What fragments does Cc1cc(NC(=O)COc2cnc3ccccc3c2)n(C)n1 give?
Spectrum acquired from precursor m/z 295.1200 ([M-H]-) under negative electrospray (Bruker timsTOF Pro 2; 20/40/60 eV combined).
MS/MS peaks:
| mz | abundance |
| ----- | ----- |
| 295.120 | 7 |
| 237.114 | 23 |
| 221.083 | 3 |
| 144.045 | 100 |
| 116.050 | 16 |
Collision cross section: 193.8
